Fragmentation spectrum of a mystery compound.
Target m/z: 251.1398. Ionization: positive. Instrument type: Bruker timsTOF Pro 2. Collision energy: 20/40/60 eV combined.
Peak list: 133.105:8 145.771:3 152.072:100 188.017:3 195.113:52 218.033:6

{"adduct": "[M+H-H2O]+", "formula": "C13H20N2O4", "smiles": "CC(NC(=O)c1cc(C(C)(C)C)on1)C(C)C(=O)O"}
